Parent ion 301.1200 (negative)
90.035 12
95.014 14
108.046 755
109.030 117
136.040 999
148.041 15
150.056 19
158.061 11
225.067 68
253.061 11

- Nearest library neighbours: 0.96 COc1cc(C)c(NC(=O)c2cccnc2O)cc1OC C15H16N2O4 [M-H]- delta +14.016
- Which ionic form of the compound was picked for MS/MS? [M-H]-
- Molecular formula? C16H18N2O4
- Annotated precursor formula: C16H17N2O4-
- Deduced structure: COc1cc(C)c(NC(=O)c2ccc(C)[nH]c2=O)cc1OC
- Compound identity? N-(4,5-dimethoxy-2-methylphenyl)-6-methyl-2-oxo-1,2-dihydropyridine-3-carboxamide
- Which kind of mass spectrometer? Bruker timsTOF Pro 2
- CE: 60 eV
- Collision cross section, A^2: 174.7
